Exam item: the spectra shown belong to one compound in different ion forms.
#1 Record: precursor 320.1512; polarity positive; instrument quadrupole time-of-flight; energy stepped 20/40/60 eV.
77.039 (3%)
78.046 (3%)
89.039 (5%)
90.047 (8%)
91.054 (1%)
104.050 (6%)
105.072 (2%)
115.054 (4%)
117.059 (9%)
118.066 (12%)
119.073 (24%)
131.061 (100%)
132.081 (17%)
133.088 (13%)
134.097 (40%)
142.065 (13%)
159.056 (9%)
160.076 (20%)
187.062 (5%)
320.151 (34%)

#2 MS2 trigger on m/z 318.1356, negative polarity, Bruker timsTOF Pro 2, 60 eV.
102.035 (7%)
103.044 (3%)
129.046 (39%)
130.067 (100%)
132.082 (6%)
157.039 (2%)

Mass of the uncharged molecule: 319.1439 from 320.1512 as [M+H]+; 319.1429 from 318.1356 as [M-H]-.
1. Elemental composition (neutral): C18H17N5O
2. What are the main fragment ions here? from the [M+H]+ precursor, 160.076 C10H10NO+; 142.065 C10H8N+; 134.097 C9H12N+; 132.081 C9H10N+; 119.073 C8H9N+
3. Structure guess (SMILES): Cc1cccc2c1N(C(=O)Cc1ccc(-n3cnnn3)cc1)CC2
